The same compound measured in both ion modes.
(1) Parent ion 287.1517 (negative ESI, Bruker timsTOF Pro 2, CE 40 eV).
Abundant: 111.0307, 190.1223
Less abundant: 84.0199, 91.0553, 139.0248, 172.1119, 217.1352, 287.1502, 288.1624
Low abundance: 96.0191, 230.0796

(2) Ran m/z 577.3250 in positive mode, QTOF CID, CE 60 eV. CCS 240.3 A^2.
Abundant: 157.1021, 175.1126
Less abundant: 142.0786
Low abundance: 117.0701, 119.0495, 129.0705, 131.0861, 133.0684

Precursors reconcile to 288.1590 from 287.1517 as [M-H]-, 288.1589 from 577.3250 as [2M+H]+.
1. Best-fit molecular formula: C15H20N4O2
2. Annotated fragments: from the [M-H]- precursor, 190.1223 C12H16NO-, 172.1119 C12H14N-, 111.0307 C3H3N4O-, 91.0553 C7H7-, 84.0199 C2H2N3O-
3. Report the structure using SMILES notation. CC(C)(C)Cc1ccccc1C(=O)NCc1n[nH]c(=O)[nH]1
